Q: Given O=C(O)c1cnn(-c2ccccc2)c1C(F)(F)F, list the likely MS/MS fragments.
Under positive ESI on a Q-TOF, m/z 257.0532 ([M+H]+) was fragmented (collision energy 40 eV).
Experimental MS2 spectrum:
peak_mz = { 77.0385,102.0336,114.0344,116.0500,117.0266,117.0569,126.0331,134.0410,141.0088,141.0447,143.0608,153.0448,163.0110,166.0458,172.0374,173.0515,176.0312,193.0571,217.0421,219.0379 };
ab = { 100,11,13,24,12,27,12,15,16,10,21,18,32,15,17,63,16,30,27,11 };
